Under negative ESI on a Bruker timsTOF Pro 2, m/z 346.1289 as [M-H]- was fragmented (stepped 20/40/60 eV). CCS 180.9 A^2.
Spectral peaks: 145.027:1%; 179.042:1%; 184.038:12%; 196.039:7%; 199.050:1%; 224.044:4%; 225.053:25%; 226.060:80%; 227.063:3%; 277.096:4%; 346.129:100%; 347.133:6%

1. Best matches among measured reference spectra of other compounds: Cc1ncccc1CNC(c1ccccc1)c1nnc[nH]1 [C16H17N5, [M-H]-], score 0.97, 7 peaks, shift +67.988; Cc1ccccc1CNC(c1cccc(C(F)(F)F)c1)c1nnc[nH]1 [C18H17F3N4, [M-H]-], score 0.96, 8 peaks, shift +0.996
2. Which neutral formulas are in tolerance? C13H22ClN5O4 (+0.4 ppm), C17H16F3N5 (+1.1 ppm), C18H21NO6 (-2.0 ppm), C10H22FN3O9 (+6.2 ppm), C14H25N3O3S2 (+7.0 ppm); 67 CHNOPSFCl formulas within 10 ppm
3. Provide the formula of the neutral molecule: C17H16F3N5
4. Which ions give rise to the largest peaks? 277.096 C15H12F3N2-; 226.060 C10H7F3N3-; 224.044 C10H5F3N3-; 184.038 C9H5F3N-
5. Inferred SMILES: c1(CNC(c2cccc(C(F)(F)F)c2)c2nnc[nH]2)cccnc1C
